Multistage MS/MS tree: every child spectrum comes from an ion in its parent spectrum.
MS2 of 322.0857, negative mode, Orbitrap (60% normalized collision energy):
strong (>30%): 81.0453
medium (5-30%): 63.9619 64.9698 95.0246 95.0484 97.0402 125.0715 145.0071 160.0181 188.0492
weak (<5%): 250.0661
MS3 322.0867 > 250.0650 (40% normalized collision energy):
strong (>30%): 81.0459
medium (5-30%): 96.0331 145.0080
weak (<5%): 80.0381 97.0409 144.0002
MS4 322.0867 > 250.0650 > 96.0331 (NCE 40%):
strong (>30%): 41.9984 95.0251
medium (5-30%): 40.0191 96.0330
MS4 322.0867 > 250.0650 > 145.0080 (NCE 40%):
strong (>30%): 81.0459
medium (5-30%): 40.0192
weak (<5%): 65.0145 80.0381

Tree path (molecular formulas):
C14H16N3O4S- -(C3H4O2)-> C11H12N3O2S- -(C7H7N)-> C4H5N2O2S-
Q: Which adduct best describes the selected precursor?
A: [M-H]-
Q: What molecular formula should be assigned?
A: C14H17N3O4S
Q: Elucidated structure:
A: CCn1cc(S(=O)(=O)NCc2ccc(C(=O)O)cc2)nc1C
Q: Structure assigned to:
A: 4-[(1-ethyl-2-methyl-1H-imidazole-4-sulfonamido)methyl]benzoic acid
